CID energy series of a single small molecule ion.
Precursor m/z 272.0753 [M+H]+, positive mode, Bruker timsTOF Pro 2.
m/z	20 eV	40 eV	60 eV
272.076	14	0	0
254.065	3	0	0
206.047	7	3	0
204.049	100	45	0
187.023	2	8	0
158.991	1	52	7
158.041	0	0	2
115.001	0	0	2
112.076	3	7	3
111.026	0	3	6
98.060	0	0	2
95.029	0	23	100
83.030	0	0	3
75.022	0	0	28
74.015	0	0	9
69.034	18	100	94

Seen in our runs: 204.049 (C8H11FNO2S+) tops the low-energy scan, 95.029 (C6H4F+) tops the high-energy scan.
1. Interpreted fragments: 204.049 C8H11FNO2S+; 158.991 C6H4FO2S+; 95.029 C6H4F+; 75.022 C6H3+; 69.034 C4H5O+
2. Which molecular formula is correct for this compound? C12H14FNO3S
3. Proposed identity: N-[2-(2-fluorobenzenesulfonyl)ethyl]cyclopropanecarboxamide
4. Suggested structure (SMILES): O=C(NCCS(=O)(=O)c1ccccc1F)C1CC1
